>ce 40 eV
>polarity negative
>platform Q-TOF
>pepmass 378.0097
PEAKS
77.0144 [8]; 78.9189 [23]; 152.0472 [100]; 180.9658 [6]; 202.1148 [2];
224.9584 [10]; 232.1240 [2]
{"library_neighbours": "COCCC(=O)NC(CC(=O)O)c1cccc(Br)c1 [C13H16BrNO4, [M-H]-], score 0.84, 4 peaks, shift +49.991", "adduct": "[M-H]-", "neutral_mass": "379.0168", "formula": "C15H14BrN3O4", "rdbe": "10", "groups": "carboxylic acid; amide; methoxy; benzene ring; aryl bromide", "smiles": "COc1ccc(C(=O)NC(CC(=O)O)c2ccc(Br)cc2)nn1"}
